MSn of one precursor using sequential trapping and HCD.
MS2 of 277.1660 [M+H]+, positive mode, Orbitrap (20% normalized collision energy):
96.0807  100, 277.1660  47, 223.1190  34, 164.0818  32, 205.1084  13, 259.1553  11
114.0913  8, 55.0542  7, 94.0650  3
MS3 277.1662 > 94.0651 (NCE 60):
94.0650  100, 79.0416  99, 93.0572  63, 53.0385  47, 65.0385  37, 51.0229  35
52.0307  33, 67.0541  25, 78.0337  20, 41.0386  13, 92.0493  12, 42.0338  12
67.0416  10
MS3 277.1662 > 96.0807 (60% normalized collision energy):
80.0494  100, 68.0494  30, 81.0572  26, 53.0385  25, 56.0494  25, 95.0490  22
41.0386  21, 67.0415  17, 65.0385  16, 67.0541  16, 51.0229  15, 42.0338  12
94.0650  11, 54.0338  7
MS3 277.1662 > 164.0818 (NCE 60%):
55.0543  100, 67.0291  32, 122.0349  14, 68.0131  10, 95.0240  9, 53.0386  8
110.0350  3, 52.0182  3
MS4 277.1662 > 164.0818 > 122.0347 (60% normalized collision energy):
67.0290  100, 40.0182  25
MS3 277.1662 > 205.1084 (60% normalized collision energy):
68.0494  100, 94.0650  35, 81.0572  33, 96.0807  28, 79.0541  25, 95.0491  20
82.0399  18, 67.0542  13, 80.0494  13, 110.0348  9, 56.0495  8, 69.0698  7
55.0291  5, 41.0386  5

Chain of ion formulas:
C14H21N4O2+ -(C8H13N3O2)-> C6H8N+
C14H21N4O2+ -(C8H11N3O2)-> C6H10N+
C14H21N4O2+ -(C6H11NO)-> C8H10N3O+ -(C3H6)-> C5H4N3O+
C14H21N4O2+ -(C4H8O)-> C10H13N4O+
Q: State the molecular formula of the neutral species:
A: C14H20N4O2
Q: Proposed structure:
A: O=C(Nc1cnn(CC2CC2)c1)N1CC(O)C2(CC2)C1
Q: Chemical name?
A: N-[1-(cyclopropylmethyl)-1H-pyrazol-4-yl]-7-hydroxy-5-azaspiro[2.4]heptane-5-carboxamide
